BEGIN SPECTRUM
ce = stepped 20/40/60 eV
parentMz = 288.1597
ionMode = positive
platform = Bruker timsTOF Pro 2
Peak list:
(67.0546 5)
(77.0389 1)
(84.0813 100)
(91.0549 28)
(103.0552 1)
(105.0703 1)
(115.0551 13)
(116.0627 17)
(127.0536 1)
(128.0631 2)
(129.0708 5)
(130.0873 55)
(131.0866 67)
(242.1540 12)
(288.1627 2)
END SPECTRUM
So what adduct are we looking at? [M+H]+
Which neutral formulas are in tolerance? C17H21NO3 (+1.0 ppm), C10H21N7OS (-1.4 ppm), C15H23F2NS (+1.7 ppm), C11H22N5O2P (+4.6 ppm), C12H21F4NO2 (+5.5 ppm); 16 CHNOPSFCl formulas within 10 ppm
What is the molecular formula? C17H21NO3
What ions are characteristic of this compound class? 91.0549 = benzyl/tropylium
Best-matching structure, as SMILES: O=C(Cc1cccc(C2CC2)c1)NC1(C(=O)O)CCCC1
